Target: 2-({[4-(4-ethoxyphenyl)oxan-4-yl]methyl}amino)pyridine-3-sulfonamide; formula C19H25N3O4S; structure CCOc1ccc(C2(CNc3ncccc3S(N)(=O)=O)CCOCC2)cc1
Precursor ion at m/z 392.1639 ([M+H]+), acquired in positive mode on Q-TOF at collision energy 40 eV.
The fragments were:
107.0498 43
135.0815 37
145.0659 100
147.0816 33
161.0971 15
173.0972 100
175.1128 19
201.1285 34
Ion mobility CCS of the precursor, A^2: 190.6
